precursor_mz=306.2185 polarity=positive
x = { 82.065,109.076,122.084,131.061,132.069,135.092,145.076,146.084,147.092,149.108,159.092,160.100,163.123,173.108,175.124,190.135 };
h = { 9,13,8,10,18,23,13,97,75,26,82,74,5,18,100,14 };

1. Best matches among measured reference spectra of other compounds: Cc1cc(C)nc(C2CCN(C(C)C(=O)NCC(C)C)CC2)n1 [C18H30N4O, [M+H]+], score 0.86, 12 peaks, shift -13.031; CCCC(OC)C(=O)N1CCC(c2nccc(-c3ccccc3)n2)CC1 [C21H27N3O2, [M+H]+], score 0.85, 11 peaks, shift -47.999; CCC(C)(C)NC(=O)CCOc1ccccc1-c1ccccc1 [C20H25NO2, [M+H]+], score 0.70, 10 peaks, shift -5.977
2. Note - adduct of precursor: [M+H]+
3. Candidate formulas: C10H27N9S (+0.7 ppm), C17H27N3O2 (+2.9 ppm), C16H32ClNO2 (-3.1 ppm), C12H28ClN7 (+5.7 ppm), C14H31N3O2S (-8.1 ppm); 9 CHNOPSFCl formulas within 10 ppm
4. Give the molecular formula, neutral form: C17H27N3O2
5. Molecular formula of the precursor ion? C17H28N3O2+
6. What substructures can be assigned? amide; alcohol; piperidine; pyrimidine
7. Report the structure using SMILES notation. Cc1cc(C)nc(C2CCN(C(=O)CC(O)C(C)C)CC2)n1
8. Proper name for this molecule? 1-[4-(4,6-dimethylpyrimidin-2-yl)piperidin-1-yl]-3-hydroxy-4-methylpentan-1-one
9. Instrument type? Bruker timsTOF Pro 2
10. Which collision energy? 60 eV
11. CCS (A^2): 179.5
